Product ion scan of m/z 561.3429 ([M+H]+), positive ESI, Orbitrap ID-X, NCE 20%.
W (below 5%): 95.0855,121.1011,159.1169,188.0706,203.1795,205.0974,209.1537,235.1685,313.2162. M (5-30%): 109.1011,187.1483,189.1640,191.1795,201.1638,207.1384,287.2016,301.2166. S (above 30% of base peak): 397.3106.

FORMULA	C32H48O8
SMILES	CC(=O)OC1CC2C3(C)CCC(OC(=O)CC(=O)O)C(C)(C)C3CCC2(C)C2(C)CCC(C3(C)CCC(=O)O3)C12
